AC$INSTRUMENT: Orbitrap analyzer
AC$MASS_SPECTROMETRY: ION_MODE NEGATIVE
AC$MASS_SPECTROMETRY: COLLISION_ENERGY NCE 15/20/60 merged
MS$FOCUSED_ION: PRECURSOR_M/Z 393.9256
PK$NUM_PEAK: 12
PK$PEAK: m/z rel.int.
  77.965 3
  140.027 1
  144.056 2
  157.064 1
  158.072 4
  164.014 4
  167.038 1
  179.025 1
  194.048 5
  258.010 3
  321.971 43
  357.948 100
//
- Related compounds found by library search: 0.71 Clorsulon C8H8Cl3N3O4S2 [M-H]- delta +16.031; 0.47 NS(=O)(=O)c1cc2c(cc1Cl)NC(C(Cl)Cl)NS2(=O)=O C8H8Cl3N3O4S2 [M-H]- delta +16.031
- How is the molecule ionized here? [M+Cl]-
- Anyone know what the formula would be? C9H11Cl2N3O4S2
- Which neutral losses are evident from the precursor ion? ClH (hydrogen chloride) to 357.948
- How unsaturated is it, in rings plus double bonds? 5
- Into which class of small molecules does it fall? Thiadiazines / Benzothiadiazines
- What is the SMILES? CN1C(CCl)Nc2cc(Cl)c(S(N)(=O)=O)cc2S1(=O)=O
- Known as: methyclothiazide
